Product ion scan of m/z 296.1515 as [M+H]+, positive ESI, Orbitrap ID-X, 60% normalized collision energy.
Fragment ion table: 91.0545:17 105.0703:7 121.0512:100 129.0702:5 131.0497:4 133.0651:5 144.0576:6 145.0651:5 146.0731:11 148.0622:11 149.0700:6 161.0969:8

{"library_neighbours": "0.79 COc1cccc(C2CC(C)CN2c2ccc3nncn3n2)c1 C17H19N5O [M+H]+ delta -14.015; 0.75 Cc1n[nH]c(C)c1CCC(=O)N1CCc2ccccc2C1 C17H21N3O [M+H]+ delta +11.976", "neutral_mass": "295.1433", "formula": "C16H17N5O", "fragments": "161.0969 C11H13O+; 148.0622 C6H6N5+; 146.0731 C10H10O+; 121.0512 C5H5N4+; 91.0545 C7H7+", "diagnostic_ions": "91.0545 = benzyl/tropylium", "smiles": "COc1ccc(C2CCCN2c2ccc3nncn3n2)cc1"}
